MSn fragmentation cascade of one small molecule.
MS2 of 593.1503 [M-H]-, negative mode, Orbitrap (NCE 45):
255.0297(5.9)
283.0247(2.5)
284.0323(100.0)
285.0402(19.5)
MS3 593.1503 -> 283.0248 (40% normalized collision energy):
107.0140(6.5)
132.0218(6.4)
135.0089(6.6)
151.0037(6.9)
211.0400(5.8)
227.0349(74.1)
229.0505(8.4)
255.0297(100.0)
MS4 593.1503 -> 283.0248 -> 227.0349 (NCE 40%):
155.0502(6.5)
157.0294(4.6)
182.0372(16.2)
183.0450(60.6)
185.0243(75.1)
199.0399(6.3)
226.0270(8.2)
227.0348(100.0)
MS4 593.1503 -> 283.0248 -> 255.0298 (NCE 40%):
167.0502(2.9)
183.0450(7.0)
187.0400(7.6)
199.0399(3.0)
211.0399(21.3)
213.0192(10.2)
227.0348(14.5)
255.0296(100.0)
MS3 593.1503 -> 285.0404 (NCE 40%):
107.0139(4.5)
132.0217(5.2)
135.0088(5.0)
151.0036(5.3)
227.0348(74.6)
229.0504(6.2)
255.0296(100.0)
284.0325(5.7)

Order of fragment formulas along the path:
C27H29O15- -(C12H22O9)-> C15H7O6- -(C2O2)-> C13H7O4-
C27H29O15- -(C12H22O9)-> C15H7O6- -(CO)-> C14H7O5-
C27H29O15- -(C12H20O9)-> C15H9O6-
Formula	C27H30O15
Name	Kaempferol-3-O-glucosyl(1-2)rhamnoside
Smiles	CC1OC(Oc2c(-c3ccc(O)cc3)oc3cc(O)cc(O)c3c2=O)C(OC2OC(CO)C(O)C(O)C2O)C(O)C1O
